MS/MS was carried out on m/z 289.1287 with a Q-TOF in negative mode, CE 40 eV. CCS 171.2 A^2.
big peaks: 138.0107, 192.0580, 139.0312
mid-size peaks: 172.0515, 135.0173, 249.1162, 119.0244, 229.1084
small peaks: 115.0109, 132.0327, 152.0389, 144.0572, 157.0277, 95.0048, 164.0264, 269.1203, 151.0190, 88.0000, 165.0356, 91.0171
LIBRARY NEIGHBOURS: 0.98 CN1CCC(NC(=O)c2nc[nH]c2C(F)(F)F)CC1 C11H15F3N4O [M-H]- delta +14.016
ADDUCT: [M-H]-
NEUTRAL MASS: 290.1354
FORMULA: C12H17F3N4O
FRAGMENTS: 192.0580 C9H7FN3O-, 172.0515 C9H6N3O-, 138.0107 C5HFN3O-
SMILES: CCN1CCC(NC(=O)c2nc[nH]c2C(F)(F)F)CC1
NAME: N-(1-ethylpiperidin-4-yl)-5-(trifluoromethyl)-1H-imidazole-4-carboxamide
